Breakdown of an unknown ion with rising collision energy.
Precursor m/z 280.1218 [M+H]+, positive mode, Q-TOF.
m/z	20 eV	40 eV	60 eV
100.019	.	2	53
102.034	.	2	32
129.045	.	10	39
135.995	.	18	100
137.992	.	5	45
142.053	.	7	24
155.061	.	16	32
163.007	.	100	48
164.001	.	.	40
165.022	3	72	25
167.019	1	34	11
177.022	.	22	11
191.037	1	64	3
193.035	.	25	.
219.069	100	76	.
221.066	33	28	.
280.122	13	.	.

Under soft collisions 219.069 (C12H12ClN2+) leads; under hard collisions 135.995 (C7H3ClN+) leads.
formula	C14H18ClN3O
smiles	N#Cc1ccc(N2CCC(NCCO)CC2)cc1Cl
